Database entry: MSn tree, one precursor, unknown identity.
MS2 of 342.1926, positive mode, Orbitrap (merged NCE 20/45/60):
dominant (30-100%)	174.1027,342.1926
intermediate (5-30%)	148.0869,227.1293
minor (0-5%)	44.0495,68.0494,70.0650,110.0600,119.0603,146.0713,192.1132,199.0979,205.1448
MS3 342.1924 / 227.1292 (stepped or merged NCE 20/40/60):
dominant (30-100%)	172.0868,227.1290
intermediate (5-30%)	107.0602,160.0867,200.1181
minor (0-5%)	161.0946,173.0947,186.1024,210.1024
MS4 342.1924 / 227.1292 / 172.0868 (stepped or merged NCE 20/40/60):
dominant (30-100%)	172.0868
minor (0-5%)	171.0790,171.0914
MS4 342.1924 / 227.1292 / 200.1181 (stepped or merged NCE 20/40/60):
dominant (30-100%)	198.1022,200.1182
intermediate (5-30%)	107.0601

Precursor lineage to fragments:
C18H24N5O2+, minus C5H9NO2 gives C13H15N4+, minus C3H5N gives C10H10N3+
C18H24N5O2+, minus C5H9NO2 gives C13H15N4+, minus CHN gives C12H14N3+
Question: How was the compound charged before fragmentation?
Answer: [M+H]+
Question: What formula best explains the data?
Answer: C18H23N5O2
Question: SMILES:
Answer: Cc1noc(C)c1CC(=O)N(C)C1CN(c2cc3c(nn2)CCC3)C1
